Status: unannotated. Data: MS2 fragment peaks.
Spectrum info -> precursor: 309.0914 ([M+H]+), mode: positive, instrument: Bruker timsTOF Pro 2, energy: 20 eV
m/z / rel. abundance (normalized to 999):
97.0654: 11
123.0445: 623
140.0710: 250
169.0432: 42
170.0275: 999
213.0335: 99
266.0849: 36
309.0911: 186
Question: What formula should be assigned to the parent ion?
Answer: C14H17N2O4S+
Question: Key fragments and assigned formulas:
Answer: 213.0335 C8H9N2O3S+; 170.0275 C7H8NO2S+; 169.0432 C7H9N2OS+; 140.0710 C7H10NO2+; 123.0445 C7H7O2+
Question: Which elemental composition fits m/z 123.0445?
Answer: C7H7O2+
Question: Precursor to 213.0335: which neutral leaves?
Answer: C6H8O
Question: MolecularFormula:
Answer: C14H16N2O4S
Question: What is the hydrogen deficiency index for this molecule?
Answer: 8
Question: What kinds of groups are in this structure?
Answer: carboxylic acid; amide; furan; thiazole
Question: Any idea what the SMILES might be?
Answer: Cc1cc(C)c(C(=O)NC(C)c2nc(C)c(C(=O)O)s2)o1
